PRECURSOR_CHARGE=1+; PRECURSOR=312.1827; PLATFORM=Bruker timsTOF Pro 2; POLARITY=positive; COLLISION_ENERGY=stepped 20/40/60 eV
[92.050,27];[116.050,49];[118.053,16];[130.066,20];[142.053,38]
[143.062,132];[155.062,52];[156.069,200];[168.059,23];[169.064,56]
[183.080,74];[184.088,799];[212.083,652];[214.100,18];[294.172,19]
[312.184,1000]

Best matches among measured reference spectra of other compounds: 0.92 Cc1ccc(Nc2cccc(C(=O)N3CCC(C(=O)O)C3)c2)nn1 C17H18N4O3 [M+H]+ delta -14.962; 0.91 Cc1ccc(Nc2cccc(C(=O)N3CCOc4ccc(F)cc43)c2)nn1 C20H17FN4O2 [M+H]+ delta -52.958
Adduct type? [M+H]+
Possible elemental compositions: C17H21N5O (+2.6 ppm), C12H27FN3O3P (-6.4 ppm), C12H21F4N5 (+6.8 ppm); 20 CHNOPSFCl formulas within 10 ppm
Identify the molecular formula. C17H21N5O
What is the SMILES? Cc1ccc(Nc2cccc(C(=O)N3CCC(CN)C3)c2)nn1
